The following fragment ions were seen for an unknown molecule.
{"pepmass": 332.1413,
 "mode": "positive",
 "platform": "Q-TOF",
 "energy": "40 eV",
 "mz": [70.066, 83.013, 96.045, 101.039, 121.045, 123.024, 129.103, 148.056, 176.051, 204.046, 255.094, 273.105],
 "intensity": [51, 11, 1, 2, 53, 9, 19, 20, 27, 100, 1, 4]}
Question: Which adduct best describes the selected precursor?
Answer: [M+H]+
Question: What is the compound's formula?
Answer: C17H18FN3O3
Question: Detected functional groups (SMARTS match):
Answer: amide; benzene ring; pyrrolidine; aryl fluoride
Question: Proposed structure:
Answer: O=C(NC)C1CCCN1C(=O)Cc1coc(-c2ccc(F)cc2)n1
